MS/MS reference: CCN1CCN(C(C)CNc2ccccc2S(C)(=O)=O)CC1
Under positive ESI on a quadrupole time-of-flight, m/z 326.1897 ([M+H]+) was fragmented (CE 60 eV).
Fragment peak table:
    84.0808: 769 (C5H10N+)
    92.0498: 298 (C6H6N+)
    97.0764: 494 (C5H9N2+)
    98.0970: 636 (C6H12N+)
    104.0500: 555 (C7H6N+)
    111.0915: 351 (C6H11N2+)
    118.0655: 795
    132.0807: 999 (C9H10N+)
CCS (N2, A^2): 171.5
